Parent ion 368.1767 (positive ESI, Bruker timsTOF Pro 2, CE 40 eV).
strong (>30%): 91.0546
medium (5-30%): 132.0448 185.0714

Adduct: [M+H]+
Neutral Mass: 367.1685
Precursor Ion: C24H22N3O+
Diagnostic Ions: 91.0546 = benzyl/tropylium
Formula: C24H21N3O
Rdbe: 16
Smiles: O=C(Nc1ccccc1Cc1ccccc1)c1cnn(Cc2ccccc2)c1
